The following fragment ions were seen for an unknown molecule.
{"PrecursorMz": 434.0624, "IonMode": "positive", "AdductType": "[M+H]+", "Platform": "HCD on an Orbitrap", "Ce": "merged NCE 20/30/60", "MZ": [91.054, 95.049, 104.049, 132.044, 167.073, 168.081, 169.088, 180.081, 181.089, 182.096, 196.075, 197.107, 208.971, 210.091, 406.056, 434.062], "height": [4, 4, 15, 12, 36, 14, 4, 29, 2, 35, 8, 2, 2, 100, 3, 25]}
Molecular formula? C21H16BrN5O. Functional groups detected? amide, benzene ring, aryl bromide. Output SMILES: O=C(Cn1nnnc1-c1ccc(Br)cc1)N(c1ccccc1)c1ccccc1.
